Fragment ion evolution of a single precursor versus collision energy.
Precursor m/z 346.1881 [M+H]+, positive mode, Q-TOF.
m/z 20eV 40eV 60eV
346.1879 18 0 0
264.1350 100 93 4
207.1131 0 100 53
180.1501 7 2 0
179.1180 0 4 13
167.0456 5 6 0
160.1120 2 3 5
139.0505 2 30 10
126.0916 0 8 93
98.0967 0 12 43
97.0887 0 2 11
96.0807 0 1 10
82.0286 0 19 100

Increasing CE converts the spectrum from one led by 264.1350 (C13H18N3O3+) to one led by 82.0286 (C4H4NO+).
1. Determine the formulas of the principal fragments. 264.1350 C13H18N3O3+; 139.0505 C6H7N2O2+; 126.0916 C7H12NO+; 98.0967 C6H12N+; 97.0887 C6H11N+; 82.0286 C4H4NO+
2. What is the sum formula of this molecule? C17H23N5O3
3. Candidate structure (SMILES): Cc1cnn(CC2CCCCN2C(=O)Cn2ccc(=O)n(C)c2=O)c1
